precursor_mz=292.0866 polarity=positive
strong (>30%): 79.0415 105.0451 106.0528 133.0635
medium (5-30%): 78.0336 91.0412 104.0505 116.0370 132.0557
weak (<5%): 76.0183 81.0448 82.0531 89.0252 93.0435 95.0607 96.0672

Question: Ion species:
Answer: [M+H]+
Question: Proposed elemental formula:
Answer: C12H13N5O2S
Question: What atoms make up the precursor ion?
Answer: C12H14N5O2S+
Question: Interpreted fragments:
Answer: 132.0557 C7H6N3+; 116.0370 C7H4N2+; 95.0607 C5H7N2+; 79.0415 C5H5N+; 78.0336 C5H4N+
Question: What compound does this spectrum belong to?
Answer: N-(1H-indazol-4-yl)-1,3-dimethyl-1H-pyrazole-4-sulfonamide
Question: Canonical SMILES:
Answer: Cc1nn(C)cc1S(=O)(=O)Nc1cccc2[nH]ncc12
Question: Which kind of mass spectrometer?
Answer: Bruker timsTOF Pro 2
Question: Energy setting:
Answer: 60 eV
Question: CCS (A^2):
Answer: 166.7
